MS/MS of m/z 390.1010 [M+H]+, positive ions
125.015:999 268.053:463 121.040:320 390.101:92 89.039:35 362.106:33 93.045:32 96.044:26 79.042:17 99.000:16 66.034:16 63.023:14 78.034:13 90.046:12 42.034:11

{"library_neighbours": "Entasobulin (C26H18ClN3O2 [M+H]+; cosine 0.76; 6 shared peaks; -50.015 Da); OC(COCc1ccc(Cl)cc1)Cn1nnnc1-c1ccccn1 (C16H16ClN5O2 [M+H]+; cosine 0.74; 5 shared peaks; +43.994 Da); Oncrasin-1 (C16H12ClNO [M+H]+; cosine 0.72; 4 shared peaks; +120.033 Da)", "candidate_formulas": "C22H16ClN3O2 (+1.6 ppm), C13H20F4N3O2PS (-3.3 ppm), C15H18F2N3O5P (-3.8 ppm), C16H18ClF2N3O4 (-4.3 ppm); 75 CHNOPSFCl formulas within 5 ppm", "formula": "C22H16ClN3O2", "fragments": "268.053 C16H11ClNO+, 125.015 C7H6Cl+, 121.040 C6H5N2O+", "rdbe": "16", "smiles": "O=C(Nc1ccncc1)C(=O)c1cn(Cc2ccc(Cl)cc2)c2ccccc12", "name": "Indibulin", "instrument": "Orbitrap ID-X, MSn scans merged into one pseudo-MS2", "collision_energy": "NCE 20/30/40/60 merged"}
